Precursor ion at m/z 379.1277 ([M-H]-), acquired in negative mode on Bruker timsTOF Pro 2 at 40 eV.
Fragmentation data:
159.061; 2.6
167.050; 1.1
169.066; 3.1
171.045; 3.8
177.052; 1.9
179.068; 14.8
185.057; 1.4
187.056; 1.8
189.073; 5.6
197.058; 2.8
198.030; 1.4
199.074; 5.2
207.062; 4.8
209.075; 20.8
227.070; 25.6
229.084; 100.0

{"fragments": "229.084 C12H12F3O-, 227.070 C12H10F3O-, 199.074 C11H10F3-, 189.073 C12H10FO-, 179.068 C11H9F2-", "formula": "C19H19F3N2O3", "rdbe": "10", "groups": "amide; methoxy; benzene ring; pyridine; trifluoromethyl", "smiles": "COc1ccc(NC(=O)C2(c3cccc(C(F)(F)F)c3)CCOCC2)cn1"}
